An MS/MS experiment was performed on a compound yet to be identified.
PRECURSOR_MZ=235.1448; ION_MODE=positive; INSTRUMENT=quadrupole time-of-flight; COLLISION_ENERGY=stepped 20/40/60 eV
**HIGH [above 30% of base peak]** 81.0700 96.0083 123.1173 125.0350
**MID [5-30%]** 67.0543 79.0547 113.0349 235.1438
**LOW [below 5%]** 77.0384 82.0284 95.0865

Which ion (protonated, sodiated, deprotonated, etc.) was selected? [M+H-H2O]+. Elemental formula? C13H20N2O3. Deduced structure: CC(O)(CNC(=O)c1ccon1)C1CCCCC1.
